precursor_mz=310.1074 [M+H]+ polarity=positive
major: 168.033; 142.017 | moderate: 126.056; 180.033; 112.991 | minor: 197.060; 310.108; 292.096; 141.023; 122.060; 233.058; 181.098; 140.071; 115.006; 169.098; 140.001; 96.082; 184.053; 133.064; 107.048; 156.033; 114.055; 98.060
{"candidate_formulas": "C8H19ClF3N5S (-0.2 ppm), C13H16ClN5O2 (+2.8 ppm), C13H15F4NO3 (+4.3 ppm), C12H17F2NO6 (-7.3 ppm); 46 CHNOPSFCl formulas within 10 ppm", "formula": "C13H16ClN5O2", "fragments": "168.033 C7H7ClN3+, 142.017 C5H5ClN3+, 126.056 C6H8NO2+", "smiles": "CNC(=O)C1CC(=O)N(C2CN(c3ncc(Cl)cn3)C2)C1", "instrument": "Bruker timsTOF Pro 2", "collision_energy": "40 eV", "ccs": "162.4"}
